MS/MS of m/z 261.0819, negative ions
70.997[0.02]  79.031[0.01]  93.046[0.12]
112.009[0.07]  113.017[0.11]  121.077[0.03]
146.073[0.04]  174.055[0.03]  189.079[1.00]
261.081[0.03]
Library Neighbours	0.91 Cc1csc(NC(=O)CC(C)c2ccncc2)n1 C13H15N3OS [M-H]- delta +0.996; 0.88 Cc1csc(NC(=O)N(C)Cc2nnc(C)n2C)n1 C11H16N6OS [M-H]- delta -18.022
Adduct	[M-H]-
Neutral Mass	262.0888
Formula	C12H14N4OS
Fragments	146.073 C8H8N3-, 121.077 C7H9N2-, 113.017 C4H5N2S-, 112.009 C4H4N2S-
Smiles	Cc1csc(NC(=O)c2cncnc2C(C)C)n1
Instrument	Bruker timsTOF Pro 2
Collision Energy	40 eV
Ccs	161.7
